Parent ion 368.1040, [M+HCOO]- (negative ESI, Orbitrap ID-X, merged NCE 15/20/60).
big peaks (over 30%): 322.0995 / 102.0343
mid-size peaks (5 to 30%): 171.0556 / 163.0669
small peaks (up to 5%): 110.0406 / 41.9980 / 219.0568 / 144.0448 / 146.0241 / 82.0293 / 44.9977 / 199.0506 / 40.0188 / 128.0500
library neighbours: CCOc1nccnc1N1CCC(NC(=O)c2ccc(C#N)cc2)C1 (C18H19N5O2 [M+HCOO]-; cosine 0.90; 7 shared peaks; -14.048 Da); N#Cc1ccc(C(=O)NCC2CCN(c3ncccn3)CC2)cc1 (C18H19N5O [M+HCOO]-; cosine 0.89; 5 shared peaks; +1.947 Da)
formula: C18H14FN3O2
precursor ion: C19H15FN3O4-
name: 4-cyano-N-[1-(4-fluorophenyl)-2-oxopyrrolidin-3-yl]benzamide
smiles: N#Cc1ccc(C(=O)NC2CCN(c3ccc(F)cc3)C2=O)cc1
